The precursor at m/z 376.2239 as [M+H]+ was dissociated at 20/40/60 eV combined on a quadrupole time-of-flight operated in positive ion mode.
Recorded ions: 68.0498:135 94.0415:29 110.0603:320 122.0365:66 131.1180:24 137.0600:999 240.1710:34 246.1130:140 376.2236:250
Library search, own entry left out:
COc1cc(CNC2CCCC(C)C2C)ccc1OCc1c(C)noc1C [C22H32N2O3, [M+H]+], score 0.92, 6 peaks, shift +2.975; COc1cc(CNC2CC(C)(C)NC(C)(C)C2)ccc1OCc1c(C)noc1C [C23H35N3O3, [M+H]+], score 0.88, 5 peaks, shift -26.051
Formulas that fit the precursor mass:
C20H29N3O4 (+2.2 ppm), C18H26FN7O (-4.4 ppm), C17H31ClFN5O (-9.3 ppm); 40 CHNOPSFCl formulas within 10 ppm
Which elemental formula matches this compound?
C20H29N3O4
Interpreted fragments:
246.1130 C14H16NO3+, 137.0600 C8H9O2+, 110.0603 C6H8NO+, 68.0498 C4H6N+
Annotated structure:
c1(COc2ccc(CN3CCN(CCO)CC3)cc2OC)c(C)noc1C
